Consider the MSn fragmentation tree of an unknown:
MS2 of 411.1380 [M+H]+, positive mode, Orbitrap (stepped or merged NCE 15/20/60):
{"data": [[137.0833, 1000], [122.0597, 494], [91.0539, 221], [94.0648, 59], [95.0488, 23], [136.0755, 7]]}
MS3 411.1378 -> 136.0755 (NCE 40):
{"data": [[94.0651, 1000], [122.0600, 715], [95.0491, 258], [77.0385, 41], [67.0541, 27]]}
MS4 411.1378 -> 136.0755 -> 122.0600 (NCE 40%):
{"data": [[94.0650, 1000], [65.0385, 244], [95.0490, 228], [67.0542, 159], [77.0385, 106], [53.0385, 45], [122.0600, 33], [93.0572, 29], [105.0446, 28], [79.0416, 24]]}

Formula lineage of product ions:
C22H23N2O4S+ -(C14H13NO3S)-> C8H10NO+ -(CH2)-> C7H8NO+
1. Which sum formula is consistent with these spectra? C22H22N2O4S
2. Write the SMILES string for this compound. c1(S(=O)(=O)N(C)c2ccccc2OC)ccc(C(=O)NCc2ccccc2)cc1
